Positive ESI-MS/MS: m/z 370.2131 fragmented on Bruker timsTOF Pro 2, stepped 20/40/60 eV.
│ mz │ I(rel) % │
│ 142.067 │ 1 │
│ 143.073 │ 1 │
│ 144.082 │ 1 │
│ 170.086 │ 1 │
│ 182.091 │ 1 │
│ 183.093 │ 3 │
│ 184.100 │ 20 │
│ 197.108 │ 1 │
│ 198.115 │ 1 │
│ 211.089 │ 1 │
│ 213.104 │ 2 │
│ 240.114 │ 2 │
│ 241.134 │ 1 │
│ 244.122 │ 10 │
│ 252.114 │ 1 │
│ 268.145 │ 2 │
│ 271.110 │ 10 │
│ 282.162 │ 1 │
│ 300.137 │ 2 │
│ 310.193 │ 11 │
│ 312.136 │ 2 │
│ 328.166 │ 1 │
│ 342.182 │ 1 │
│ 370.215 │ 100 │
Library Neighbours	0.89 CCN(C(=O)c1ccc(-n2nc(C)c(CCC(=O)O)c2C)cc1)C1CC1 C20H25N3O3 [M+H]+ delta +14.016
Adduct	[M+H]+
Formula	C21H27N3O3
Precursor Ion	C21H28N3O3+
Fragments	310.193 C19H24N3O+; 244.122 C14H16N2O2+; 184.100 C12H12N2+
Neutral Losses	C2H4O2 (acetic acid) to 310.193
Smiles	CCCN(C(=O)c1ccc(-n2nc(C)c(CCC(=O)O)c2C)cc1)C1CC1
